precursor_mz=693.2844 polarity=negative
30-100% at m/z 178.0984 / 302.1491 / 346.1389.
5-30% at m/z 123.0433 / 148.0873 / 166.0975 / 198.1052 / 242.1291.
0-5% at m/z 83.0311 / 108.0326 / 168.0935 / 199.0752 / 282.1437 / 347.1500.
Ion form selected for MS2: [2M-H]-. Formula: C15H20F3N3O3. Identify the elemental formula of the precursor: C30H39F6N6O6-. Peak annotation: 346.1389 C15H19F3N3O3-; 302.1491 C14H19F3N3O-; 178.0984 C9H12N3O-; 166.0975 C8H12N3O-; 148.0873 C8H10N3-. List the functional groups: carboxylic acid; amide; piperidine; pyrazole; trifluoromethyl. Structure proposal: CC(C)Cn1cc(C(=O)N2CC(C(=O)O)CC(C(F)(F)F)C2)cn1. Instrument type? Bruker timsTOF Pro 2. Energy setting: 60 eV. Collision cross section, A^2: 249.6.
